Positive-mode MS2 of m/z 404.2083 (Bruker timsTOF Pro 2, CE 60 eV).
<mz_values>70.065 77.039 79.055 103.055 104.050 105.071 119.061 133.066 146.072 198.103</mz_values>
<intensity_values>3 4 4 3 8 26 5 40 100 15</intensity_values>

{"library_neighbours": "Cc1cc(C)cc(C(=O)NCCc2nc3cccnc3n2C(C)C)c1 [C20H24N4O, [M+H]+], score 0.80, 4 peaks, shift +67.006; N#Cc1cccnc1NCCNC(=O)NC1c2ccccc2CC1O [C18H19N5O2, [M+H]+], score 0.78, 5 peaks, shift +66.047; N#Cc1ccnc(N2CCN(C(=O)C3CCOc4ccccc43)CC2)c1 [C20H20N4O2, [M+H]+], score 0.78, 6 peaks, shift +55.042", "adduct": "[M+H]+", "formula": "C23H25N5O2", "fragments": "198.103 C12H12N3+; 146.072 C8H8N3+; 133.066 C9H9O+; 105.071 C8H9+; 104.050 C7H6N+; 103.055 C8H7+; 79.055 C6H7+; 77.039 C6H5+", "smiles": "Cc1cc(C)cc(C(=O)NCC(=O)N2CCCC2c2nc(-c3ccccc3)n[nH]2)c1"}
